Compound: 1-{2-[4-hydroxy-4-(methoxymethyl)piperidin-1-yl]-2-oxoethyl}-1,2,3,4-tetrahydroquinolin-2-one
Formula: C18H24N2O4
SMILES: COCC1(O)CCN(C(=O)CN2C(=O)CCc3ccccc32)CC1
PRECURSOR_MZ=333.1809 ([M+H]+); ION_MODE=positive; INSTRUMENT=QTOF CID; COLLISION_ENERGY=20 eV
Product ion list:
128.1077	3	C7H14NO+
132.0815	6	C9H10N+
146.1182	31	C7H16NO2+
160.0765	56	C10H10NO+
188.0713	100	C11H10NO2+
CCS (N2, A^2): 178.8
